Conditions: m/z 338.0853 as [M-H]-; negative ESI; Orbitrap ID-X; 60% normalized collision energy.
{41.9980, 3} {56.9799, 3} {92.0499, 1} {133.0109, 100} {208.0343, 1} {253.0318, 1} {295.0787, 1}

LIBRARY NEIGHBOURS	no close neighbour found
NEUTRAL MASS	339.0929
CANDIDATE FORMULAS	C11H13N7O6 (-0.5 ppm), C19H17NO3S (-1.0 ppm), C12H11F6N5 (+2.1 ppm), C9H13ClF3N9 (-2.6 ppm); 36 CHNOPSFCl formulas within 5 ppm
FORMULA	C19H17NO3S
SMILES	CCCOC(=O)c1ccc(NC(=O)c2csc3ccccc23)cc1
